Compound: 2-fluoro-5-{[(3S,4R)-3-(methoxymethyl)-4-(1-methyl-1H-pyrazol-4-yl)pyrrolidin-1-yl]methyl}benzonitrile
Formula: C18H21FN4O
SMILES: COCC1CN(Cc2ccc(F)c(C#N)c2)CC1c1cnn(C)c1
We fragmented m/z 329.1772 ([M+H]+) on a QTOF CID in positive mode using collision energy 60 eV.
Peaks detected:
94.0649 22 C6H8N+
95.0608 57 C5H7N2+
107.0298 284 C7H4F+
134.0408 999 C8H5FN+
